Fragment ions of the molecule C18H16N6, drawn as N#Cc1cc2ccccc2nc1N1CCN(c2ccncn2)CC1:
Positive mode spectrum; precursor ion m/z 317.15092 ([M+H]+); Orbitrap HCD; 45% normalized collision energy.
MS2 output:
**Abundant [30-100%]** 95.06015; 122.07103; 222.10265
**Less abundant [5-30%]** 196.08683; 223.09796; 317.15102
**Low abundance [0-5%]** 70.06489; 148.08678
